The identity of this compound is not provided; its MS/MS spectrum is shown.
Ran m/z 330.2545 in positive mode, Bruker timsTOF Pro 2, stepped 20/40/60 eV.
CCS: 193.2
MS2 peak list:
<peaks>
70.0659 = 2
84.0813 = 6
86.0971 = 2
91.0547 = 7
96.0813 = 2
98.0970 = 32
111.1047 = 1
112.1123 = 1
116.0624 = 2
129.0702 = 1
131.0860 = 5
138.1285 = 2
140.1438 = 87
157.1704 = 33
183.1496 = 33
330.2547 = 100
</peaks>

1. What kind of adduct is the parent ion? [M+H]+
2. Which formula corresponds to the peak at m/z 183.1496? C10H19N2O+
3. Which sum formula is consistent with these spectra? C20H31N3O
4. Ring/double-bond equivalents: 7
5. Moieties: tertiary amine, urea, benzene ring, piperidine
6. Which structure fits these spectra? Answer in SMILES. CCCCN1CCC(NC(=O)NC2CC(c3ccccc3)C2)CC1
